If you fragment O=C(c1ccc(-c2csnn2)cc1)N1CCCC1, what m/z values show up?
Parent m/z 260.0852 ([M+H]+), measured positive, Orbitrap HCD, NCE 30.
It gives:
55.0540[6]
98.0597[14]
161.0052[100]
232.0791[20]
